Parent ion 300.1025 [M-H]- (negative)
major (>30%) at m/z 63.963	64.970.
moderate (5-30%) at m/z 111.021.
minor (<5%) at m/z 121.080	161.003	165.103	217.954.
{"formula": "C12H19N3O4S", "fragments": "161.003 C4H5N2O3S-; 63.963 O2S-", "smiles": "Cc1onc(N)c1S(=O)(=O)NCCC1CC2CCC1O2", "instrument": "Bruker timsTOF Pro 2", "collision_energy": "60 eV", "ccs": "169.2"}
